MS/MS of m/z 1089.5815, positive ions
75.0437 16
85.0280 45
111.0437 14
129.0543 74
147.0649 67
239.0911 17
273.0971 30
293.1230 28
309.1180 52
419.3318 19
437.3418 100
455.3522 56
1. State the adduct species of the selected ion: [M+H]+
2. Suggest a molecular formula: C54H88O22
3. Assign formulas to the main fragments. 147.0649 C6H11O4+; 129.0543 C6H9O3+; 111.0437 C6H7O2+; 85.0280 C4H5O2+; 75.0437 C3H7O2+
4. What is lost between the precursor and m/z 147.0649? C48H78O18
5. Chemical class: Lipids and lipid-like molecules > Prenol lipids > Terpene glycosides
6. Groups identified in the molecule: alcohol; glycoside
7. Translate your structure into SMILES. CC1OC(OC2C(OC3CCC4(C)C(CCC5(C)C4C=CC46OCC7(CCC(C)(C)CC74)C(OC4OC(C)C(O)C(O)C4O)CC56C)C3(C)CO)OC(CO)C(O)C2OC2OC(CO)C(O)C(O)C2O)C(O)C(O)C1O
8. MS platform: Orbitrap ID-X
9. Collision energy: 20% (normalized)
